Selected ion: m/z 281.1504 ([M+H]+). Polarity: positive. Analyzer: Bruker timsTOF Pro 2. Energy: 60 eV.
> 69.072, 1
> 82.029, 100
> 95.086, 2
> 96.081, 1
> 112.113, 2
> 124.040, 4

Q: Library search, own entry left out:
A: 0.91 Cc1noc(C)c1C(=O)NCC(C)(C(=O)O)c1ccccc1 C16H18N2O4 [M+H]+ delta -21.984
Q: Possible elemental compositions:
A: C14H20N2O4 (+2.9 ppm), C12H22F2N2OS (+3.7 ppm), C12H25FN2S2 (-4.3 ppm), C11H24N2O4S (-9.1 ppm); 19 CHNOPSFCl formulas within 10 ppm
Q: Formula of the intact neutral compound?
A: C14H20N2O4
Q: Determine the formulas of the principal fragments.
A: 124.040 C6H6NO2+; 82.029 C4H4NO+
Q: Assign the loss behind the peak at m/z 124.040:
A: C8H15NO2
Q: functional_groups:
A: carboxylic acid; amide; piperidine
Q: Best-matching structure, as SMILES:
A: Cc1noc(C)c1C(=O)N1C(C)CCC(C(=O)O)C1C
Q: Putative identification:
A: rac-(2R,3R,6S)-1-(3,5-dimethyl-1,2-oxazole-4-carbonyl)-2,6-dimethylpiperidine-3-carboxylic acid
